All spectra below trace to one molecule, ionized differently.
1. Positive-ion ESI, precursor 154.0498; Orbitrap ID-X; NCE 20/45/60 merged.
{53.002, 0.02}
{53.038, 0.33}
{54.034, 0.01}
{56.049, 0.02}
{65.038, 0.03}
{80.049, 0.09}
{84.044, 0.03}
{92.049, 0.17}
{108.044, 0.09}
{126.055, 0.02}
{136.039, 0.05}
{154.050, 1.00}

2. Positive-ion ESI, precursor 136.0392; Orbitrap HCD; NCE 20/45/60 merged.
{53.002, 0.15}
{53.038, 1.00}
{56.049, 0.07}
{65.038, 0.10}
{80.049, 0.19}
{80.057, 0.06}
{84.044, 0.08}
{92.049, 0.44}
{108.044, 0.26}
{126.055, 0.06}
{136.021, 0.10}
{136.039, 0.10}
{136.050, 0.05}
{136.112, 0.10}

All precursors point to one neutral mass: 153.0425 from 154.0498 as [M+H]+, 153.0425 from 136.0392 as [M+H-H2O]+.
{"formula": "C7H7NO3", "fragments": "from the [M+H-H2O]+ precursor, 108.044 C6H6NO+; 92.049 C6H6N+; 80.049 C5H6N+", "smiles": "c1[nH]cc(C)c(=O)c1C(=O)O"}
